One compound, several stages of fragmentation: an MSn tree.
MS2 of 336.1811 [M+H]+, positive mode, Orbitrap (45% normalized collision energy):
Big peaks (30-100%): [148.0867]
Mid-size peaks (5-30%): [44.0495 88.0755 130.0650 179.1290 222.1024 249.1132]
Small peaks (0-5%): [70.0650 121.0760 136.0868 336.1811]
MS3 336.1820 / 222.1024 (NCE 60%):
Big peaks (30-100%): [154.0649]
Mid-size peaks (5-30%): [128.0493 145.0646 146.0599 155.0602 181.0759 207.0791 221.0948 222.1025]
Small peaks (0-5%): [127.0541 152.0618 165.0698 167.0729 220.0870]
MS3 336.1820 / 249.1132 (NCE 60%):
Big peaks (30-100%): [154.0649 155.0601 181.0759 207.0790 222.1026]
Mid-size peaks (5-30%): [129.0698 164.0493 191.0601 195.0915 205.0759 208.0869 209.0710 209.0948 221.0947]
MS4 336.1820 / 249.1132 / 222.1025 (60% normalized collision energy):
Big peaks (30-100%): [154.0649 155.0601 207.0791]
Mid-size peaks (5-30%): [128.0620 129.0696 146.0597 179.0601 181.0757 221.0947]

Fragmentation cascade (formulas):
C19H22N5O+, minus C5H10N2O gives C14H12N3+
Write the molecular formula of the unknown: C19H21N5O. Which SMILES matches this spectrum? Cc1ccc(N2CC(N(C)C(=O)Cc3c[nH]c4ccccc34)C2)nn1.
